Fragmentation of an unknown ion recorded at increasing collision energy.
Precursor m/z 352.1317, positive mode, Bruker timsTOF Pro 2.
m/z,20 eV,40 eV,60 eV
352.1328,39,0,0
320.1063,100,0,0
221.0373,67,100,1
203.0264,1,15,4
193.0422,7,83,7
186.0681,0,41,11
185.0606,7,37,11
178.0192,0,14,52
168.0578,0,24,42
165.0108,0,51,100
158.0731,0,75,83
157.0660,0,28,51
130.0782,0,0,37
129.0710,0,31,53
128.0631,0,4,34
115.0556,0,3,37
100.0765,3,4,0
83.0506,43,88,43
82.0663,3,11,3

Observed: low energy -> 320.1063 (C17H19ClNO3+) base peak; high energy -> 165.0108 (C9H6ClO+) base peak.
- Precursor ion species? [M+H]+
- Peak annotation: 320.1063 C17H19ClNO3+, 221.0373 C12H10ClO2+, 203.0264 C12H8ClO+, 193.0422 C11H10ClO+, 185.0606 C12H9O2+, 178.0192 C10H7ClO+, 165.0108 C9H6ClO+, 157.0660 C11H9O+
- MolecularFormula: C18H22ClNO4
- Tentative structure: COC1(CNC(=O)C2CC23CCOc2ccc(Cl)cc23)CCOC1
